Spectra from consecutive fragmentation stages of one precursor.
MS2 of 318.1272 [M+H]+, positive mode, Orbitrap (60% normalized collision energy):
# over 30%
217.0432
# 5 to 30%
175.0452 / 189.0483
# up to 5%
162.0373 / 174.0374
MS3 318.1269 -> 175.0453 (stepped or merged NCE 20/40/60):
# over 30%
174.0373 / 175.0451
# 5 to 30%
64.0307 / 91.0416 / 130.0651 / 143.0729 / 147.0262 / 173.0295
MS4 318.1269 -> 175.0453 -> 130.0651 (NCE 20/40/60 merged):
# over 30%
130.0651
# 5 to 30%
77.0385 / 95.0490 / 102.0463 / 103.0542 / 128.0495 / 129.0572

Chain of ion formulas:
C16H20N3O2S+ -(C6H11N2O2)-> C10H9NS+ -(CHS)-> C9H8N+
1. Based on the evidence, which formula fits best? C16H19N3O2S
2. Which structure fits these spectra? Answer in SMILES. O=C(NCc1ccnc(-c2cccs2)c1)NC1CCOCC1
